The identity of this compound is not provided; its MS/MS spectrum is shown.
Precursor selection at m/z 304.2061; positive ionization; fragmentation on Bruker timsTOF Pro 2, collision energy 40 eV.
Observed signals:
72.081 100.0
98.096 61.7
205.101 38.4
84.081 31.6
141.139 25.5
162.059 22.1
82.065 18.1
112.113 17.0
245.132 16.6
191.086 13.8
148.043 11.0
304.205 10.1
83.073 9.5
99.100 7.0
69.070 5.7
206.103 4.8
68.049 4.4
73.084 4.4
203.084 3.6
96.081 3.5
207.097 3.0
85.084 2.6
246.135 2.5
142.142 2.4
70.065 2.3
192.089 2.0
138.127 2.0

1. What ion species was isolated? [M+H]+
2. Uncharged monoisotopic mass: 303.1980
3. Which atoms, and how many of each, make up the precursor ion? C14H30N3O2S+
4. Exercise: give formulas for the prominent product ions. 205.101 C8H17N2O2S+; 162.059 C6H12NO2S+; 141.139 C8H17N2+; 112.113 C7H14N+; 98.096 C6H12N+; 84.081 C5H10N+; 82.065 C5H8N+; 72.081 C4H10N+
5. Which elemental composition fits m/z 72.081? C4H10N+
6. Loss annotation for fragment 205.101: C6H13N
7. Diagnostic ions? 84.081 = tetrahydropyridinium (piperidine type)
8. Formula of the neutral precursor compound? C14H29N3O2S
9. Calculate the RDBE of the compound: 2
10. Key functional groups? tertiary amine; sulfonamide; piperidine; pyrrolidine
11. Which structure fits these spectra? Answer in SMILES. CCN(C)CC1CCN(S(=O)(=O)N2CCCC(C)C2)C1
